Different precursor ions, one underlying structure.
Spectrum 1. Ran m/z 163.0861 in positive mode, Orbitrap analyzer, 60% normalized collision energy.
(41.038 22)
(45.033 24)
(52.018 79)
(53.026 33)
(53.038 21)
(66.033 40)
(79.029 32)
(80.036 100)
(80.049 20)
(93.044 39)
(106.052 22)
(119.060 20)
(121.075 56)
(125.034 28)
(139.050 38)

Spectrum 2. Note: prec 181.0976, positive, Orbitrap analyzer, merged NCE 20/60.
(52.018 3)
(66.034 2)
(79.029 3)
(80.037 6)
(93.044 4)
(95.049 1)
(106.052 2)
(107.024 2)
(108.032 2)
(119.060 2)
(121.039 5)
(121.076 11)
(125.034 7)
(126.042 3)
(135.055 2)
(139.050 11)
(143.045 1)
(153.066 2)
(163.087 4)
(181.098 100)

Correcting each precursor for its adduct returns 180.0894 from 163.0861 as [M+H-H2O]+, 180.0903 from 181.0976 as [M+H]+.
Question: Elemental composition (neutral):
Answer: C9H12N2O2
Question: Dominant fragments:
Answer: from the [M+H]+ precursor, 139.050 C6H7N2O2+; 125.034 C5H5N2O2+; 121.076 C7H9N2+; 121.039 C6H5N2O+; 80.037 C4H4N2+
Question: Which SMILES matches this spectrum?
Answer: CC1CCCc2nc(C(=O)O)cn21
Question: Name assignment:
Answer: 5-Methyl-5H,6H,7H,8H-imidazo[1,2-a]pyridine-2-carboxylic acid
